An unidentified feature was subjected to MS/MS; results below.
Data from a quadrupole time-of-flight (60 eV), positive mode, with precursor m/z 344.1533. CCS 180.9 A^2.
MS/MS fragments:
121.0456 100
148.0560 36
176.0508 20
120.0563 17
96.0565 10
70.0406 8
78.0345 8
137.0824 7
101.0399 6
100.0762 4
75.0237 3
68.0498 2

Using [M+H]+, the arithmetic 344.1533 - 1.0073 gives 343.1460 Da for M.
Of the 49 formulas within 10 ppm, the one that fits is C17H18FN5O2 (+4.6 ppm, RDBE 11).
Interpretation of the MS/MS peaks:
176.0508 C10H7FNO+, loss of C7H12N4O
148.0560 C9H7FN+, loss of C8H12N4O2
137.0824 C6H9N4+, loss of C11H10FNO2
100.0762 C5H10NO+, loss of C12H9FN4O
70.0406 C2H4N3+, loss of C15H15FN2O2
Formula C17H18FN5O2 - structure O(C)C1CC(c2ncn[nH]2)N(C(=O)c2cc3c(C)cc(F)cc3[nH]2)C1.
